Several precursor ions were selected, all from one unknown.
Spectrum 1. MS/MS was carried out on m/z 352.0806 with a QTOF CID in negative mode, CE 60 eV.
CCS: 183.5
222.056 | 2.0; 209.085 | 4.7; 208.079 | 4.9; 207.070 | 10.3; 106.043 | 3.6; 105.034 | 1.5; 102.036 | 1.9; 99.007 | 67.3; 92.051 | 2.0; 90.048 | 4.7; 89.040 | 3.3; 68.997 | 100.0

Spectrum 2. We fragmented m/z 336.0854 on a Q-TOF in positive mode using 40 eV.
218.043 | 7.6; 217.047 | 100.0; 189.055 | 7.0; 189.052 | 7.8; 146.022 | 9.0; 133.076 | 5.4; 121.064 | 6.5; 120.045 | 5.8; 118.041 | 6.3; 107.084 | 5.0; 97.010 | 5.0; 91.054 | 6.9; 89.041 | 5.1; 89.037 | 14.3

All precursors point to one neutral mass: 353.0879 from 352.0806 as [M-H]-, 353.0887 from 336.0854 as [M+H-H2O]+.
FORMULA	C17H14F3NO4
FRAGMENTS	from the [M+H-H2O]+ precursor, 217.047 C10H8F3O2+, 189.052 C9H8F3O+, 121.064 C8H9O+, 91.054 C7H7+, 89.037 C7H5+
SMILES	c1cccc(NC(=O)c2ccc(COCC(F)(F)F)cc2)c1C(=O)O
